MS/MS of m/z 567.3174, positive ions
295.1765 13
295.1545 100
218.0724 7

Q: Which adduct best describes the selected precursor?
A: [2M+Na]+
Q: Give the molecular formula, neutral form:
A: C15H20N4O
Q: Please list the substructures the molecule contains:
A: amide, pyridine, pyrazole
Q: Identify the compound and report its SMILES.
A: CC(c1ccncc1)N(C)C(=O)c1ccn(C(C)C)n1
Q: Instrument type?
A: Bruker timsTOF Pro 2
Q: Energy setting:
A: stepped 20/40/60 eV
Q: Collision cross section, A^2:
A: 237.6
